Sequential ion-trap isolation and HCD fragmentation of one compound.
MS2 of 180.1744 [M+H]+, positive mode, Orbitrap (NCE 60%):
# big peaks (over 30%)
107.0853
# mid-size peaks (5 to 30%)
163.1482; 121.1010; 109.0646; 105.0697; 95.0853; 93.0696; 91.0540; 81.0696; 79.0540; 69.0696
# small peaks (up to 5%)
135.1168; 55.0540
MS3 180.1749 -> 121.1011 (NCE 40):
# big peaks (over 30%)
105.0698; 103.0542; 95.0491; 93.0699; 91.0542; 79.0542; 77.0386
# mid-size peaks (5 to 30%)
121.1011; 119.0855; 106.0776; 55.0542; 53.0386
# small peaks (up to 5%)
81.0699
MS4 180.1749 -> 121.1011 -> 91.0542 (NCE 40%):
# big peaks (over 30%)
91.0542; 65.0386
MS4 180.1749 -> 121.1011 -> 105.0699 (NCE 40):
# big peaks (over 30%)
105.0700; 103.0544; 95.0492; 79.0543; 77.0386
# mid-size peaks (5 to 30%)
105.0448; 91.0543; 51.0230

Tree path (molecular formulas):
C12H22N+ -(C3H9N)-> C9H13+ -(C2H6)-> C7H7+
C12H22N+ -(C3H9N)-> C9H13+ -(CH4)-> C8H9+
{"formula": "C12H21N", "class": "Amines", "smiles": "C12(C)CC3CC(C)(C1)CC(N)(C3)C2", "name": "Memantine"}
